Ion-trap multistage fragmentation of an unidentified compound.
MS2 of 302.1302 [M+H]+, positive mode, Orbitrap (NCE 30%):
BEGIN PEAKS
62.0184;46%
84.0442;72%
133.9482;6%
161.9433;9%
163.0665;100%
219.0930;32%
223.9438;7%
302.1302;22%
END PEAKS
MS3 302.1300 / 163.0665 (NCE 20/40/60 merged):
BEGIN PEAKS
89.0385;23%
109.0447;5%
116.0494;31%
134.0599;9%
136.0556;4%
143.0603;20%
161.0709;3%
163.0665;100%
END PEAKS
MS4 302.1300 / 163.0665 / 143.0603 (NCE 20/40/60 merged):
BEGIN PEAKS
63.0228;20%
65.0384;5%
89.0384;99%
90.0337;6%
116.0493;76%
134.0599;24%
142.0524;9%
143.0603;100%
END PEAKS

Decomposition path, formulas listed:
C16H17FN3O2+, minus C7H9NO2 gives C9H8FN2+, minus FH gives C9H7N2+
Best-fit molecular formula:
C16H16FN3O2
Suggested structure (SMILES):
C1(=O)CCC(C(C)C(=O)Nc2cnc3c(F)cccc3c2)N1
